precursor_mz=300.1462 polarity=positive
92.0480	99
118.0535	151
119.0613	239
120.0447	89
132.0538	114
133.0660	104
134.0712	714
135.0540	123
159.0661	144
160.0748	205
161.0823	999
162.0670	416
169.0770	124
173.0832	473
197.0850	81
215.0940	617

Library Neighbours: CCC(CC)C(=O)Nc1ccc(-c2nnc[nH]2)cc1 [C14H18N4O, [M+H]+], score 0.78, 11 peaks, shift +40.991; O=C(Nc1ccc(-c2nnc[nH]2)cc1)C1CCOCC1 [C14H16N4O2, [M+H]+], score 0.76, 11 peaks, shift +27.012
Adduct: [M+H]+
Formula: C15H17N5O2
Fragments: 215.0940 C11H11N4O+; 173.0832 C9H9N4+; 169.0770 C11H9N2+; 161.0823 C8H9N4+; 159.0661 C8H7N4+
Smiles: CCN1CC(C(=O)Nc2ccc(-c3nnc[nH]3)cc2)CC1=O
Instrument: Bruker timsTOF Pro 2
Collision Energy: 60 eV
